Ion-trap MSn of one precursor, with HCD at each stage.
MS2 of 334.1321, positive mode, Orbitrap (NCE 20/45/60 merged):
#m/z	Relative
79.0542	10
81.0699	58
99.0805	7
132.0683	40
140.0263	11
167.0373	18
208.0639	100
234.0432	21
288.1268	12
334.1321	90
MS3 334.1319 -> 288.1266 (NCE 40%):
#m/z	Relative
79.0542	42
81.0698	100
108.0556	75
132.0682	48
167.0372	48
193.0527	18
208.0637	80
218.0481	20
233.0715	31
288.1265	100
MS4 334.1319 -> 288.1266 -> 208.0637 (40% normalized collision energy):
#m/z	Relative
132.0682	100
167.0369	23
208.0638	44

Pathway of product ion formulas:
C17H21ClN3O2+ -(CH2O2)-> C16H19ClN3+ -(C6H8)-> C10H11ClN3+
What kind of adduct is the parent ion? [M+H]+. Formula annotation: C17H20ClN3O2. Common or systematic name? N-[1-(4-chlorophenyl)-3-methyl-1H-pyrazol-5-yl]-5,5-dimethyloxolane-2-carboxamide. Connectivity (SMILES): Cc1cc(NC(=O)C2CCC(C)(C)O2)n(-c2ccc(Cl)cc2)n1.
